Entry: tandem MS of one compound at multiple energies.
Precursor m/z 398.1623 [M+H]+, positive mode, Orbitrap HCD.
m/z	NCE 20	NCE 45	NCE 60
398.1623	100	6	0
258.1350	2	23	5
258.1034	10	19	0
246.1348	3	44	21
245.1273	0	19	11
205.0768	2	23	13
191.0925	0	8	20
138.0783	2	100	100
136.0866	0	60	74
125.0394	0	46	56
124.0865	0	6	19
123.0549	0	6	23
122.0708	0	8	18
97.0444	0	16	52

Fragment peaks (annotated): 258.1350 C13H16N5O+; 258.1034 C14H13FN3O+; 246.1348 C12H16N5O+; 191.0925 C9H11N4O+; 136.0866 C7H10N3+; 125.0394 C7H6FO+; 124.0865 C6H10N3+; 123.0549 C6H7N2O+
Molecular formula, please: C20H20FN5O3
Translate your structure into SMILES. Cc1[nH]c(-n2nc(C3CC3)cc2NC(=O)COc2ccccc2F)nc(=O)c1C
